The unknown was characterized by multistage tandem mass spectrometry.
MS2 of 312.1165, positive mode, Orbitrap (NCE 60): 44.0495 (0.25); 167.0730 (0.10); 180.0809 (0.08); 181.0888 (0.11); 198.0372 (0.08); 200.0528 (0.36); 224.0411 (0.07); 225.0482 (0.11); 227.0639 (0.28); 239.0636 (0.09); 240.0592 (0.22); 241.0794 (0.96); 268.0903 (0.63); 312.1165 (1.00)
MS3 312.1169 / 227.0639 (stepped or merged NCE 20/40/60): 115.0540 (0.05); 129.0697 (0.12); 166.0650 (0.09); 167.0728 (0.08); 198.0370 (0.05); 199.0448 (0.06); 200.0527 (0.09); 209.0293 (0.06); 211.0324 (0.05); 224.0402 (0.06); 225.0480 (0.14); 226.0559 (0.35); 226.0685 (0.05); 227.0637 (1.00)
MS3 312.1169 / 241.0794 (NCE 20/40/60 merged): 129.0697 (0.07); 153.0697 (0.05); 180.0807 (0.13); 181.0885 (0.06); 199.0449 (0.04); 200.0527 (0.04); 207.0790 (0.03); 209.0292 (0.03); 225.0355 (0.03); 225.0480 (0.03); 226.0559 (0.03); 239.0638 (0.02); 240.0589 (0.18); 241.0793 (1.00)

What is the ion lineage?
C17H18N3OS+, minus C4H7NO gives C13H11N2S+
Q: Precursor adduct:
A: [M+H]+
Q: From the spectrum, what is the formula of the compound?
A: C17H17N3OS
Q: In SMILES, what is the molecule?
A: c1nc(N2CCOCC2)c2c(-c3ccccc3)c(C)sc2n1
Q: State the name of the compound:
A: 4-{6-methyl-5-phenylthieno[2,3-d]pyrimidin-4-yl}morpholine
